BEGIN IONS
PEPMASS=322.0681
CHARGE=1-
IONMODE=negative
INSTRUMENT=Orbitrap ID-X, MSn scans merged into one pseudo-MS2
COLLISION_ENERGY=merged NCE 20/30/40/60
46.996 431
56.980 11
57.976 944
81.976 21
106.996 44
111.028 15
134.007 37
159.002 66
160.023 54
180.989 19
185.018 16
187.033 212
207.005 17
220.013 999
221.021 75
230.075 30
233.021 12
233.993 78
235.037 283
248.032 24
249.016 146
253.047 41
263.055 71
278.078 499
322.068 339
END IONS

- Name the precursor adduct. [M-H]-
- Possible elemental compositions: C13H13N3O7 (+0.1 ppm), C10H17ClF3NO5 (+2.0 ppm), C11H13ClF3N5O (-2.2 ppm), C14H17N3O2S2 (-2.6 ppm), C15H18NO3PS (+2.7 ppm); 37 CHNOPSFCl formulas within 5 ppm
- What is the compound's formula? C14H17N3O2S2
- What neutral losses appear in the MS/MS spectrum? CO2 (carbon dioxide) to 278.078
- Structure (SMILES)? CSc1nc(N(C)CC(=O)O)c2c3c(sc2n1)CCCC3
